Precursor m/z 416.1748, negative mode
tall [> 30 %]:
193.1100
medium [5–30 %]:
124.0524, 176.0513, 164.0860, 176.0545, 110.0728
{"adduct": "[M+HCOO]-", "formula": "C19H22FN5O2", "precursor_ion": "C20H23FN5O4-", "fragments": "193.1100 C9H13N4O-; 176.0513 C10H7FNO-; 110.0728 C5H8N3-", "smiles": "Fc1cccc(C2CC2NC(=O)N2CCN(c3nccc(OC)n3)CC2)c1", "instrument": "Bruker timsTOF Pro 2", "collision_energy": "40 eV", "ccs": "208.7"}
